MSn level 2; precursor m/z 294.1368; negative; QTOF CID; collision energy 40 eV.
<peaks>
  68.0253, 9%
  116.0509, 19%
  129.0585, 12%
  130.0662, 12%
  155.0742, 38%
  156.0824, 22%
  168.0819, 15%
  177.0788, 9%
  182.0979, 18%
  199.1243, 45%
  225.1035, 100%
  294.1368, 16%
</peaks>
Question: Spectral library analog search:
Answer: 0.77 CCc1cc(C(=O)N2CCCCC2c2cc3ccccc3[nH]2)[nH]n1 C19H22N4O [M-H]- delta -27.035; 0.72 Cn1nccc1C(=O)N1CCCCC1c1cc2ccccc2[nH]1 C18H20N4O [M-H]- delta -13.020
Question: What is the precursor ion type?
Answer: [M-H]-
Question: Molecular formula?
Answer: C16H17N5O
Question: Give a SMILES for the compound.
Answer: O=C(c1c[nH]nn1)N1CCCCC1c1cc2ccccc2[nH]1
